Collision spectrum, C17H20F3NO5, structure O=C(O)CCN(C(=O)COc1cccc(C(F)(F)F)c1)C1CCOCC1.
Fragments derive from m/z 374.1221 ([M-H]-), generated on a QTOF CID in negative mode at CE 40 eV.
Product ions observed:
```
{161.021, 100}
{172.098, 7}
{244.097, 8}
```
Ion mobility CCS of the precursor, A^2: 187.1
